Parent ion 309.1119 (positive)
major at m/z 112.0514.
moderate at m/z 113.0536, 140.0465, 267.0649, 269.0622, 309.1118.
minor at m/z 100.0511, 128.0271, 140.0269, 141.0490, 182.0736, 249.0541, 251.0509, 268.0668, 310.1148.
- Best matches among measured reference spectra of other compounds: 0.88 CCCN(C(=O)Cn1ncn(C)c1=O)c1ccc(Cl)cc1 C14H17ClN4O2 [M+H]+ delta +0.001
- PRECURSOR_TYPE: [M+H]+
- Deduce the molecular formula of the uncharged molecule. C14H17ClN4O2
- Identify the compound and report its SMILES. CC(C)N(C(=O)Cn1ncn(C)c1=O)c1ccc(Cl)cc1
- MS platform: Bruker timsTOF Pro 2
- CE: 20/40/60 eV combined
- CCS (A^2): 169.7
